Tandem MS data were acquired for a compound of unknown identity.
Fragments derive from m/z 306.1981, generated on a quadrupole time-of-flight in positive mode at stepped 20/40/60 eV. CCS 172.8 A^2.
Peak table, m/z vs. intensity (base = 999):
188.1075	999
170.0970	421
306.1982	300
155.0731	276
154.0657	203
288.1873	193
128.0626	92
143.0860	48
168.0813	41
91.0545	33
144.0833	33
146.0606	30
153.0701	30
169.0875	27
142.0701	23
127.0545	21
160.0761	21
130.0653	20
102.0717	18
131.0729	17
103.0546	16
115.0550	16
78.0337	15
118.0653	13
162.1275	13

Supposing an [M+H]+ ion, M works out to 306.1981 - 1.0073 = 305.1908 Da.
Entry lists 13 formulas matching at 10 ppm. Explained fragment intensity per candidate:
C17H24FN3O +1.6 ppm, 85%
C7H22F3N9O +2.9 ppm, 47%
C20H23N3 +5.3 ppm, 48%
Peak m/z 188.1075 is consistent with C12H14NO+, a subformula of C17H24FN3O but not of C20H23N3.
Fragment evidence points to C17H24FN3O; deviation +1.6 ppm, 7 rings plus double bonds.
Fragment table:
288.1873 C17H23FN3+, loss of water (H2O)
188.1075 C12H14NO+, loss of C5H11FN2
170.0970 C12H12N+, loss of C5H13FN2O
155.0731 C11H9N+, loss of C6H16FN2O
154.0657 C11H8N+, loss of C6H17FN2O
For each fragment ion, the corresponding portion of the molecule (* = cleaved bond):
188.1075 *C(=O)c1cc(C)ccc1N1CCCC1
The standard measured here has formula C17H24FN3O and structure C(NC(=O)c1cc(C)ccc1N1CCCC1)C1CC(F)CN1.
